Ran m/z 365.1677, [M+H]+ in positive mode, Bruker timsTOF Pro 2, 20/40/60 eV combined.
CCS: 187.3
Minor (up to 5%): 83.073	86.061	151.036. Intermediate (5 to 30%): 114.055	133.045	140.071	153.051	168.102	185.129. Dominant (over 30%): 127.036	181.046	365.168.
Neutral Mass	364.1598
Candidate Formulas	C12H22F2N8OS (-0.3 ppm), C19H22F2N2O3 (+1.6 ppm), C16H27Cl2FN4 (+2.0 ppm), C13H24N4O8 (+2.8 ppm); 76 CHNOPSFCl formulas within 10 ppm
Formula	C19H22F2N2O3
Fragments	181.046 C10H7F2O+, 168.102 C9H14NO2+, 153.051 C9H7F2+, 127.036 C7H5F2+, 114.055 C5H8NO2+
Smiles	O=C(NC1CCN(C2CCOC2=O)CC1)C1CC1c1c(F)cccc1F
